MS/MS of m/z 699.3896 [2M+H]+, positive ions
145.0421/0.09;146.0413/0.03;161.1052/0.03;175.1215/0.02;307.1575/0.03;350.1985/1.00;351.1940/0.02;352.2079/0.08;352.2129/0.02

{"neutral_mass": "349.1903", "formula": "C20H23N5O", "smiles": "c12ccc(C(=O)N(C)CC3CCN(C)C3c3cccnc3)cc1nc[nH]2", "instrument": "Bruker timsTOF Pro 2", "collision_energy": "40 eV", "ccs": "254.9"}
